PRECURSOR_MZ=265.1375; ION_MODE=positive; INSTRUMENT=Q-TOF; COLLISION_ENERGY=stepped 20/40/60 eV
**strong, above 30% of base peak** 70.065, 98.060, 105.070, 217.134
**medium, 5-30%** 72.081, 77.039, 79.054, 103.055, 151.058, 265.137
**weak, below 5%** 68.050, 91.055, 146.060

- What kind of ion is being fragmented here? [M+H]+
- Formula: C14H20N2OS
- Assign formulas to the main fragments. 217.134 C13H17N2O+, 105.070 C8H9+, 98.060 C5H8NO+, 77.039 C6H5+, 70.065 C4H8N+
- What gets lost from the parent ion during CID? CH4S (methanethiol) to 217.134
- Contained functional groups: urea, thioether, benzene ring, pyrrolidine
- Putative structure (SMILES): CSCc1cccc(CNC(=O)N2CCCC2)c1
